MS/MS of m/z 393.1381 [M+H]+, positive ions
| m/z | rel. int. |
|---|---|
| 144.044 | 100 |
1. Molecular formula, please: C21H20N4O2S
2. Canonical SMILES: n12ccccc1cc(C(=O)N1CCCC(Cc3nc(-c4ccsc4)no3)C1)c2
3. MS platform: Orbitrap ID-X
4. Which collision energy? NCE 30
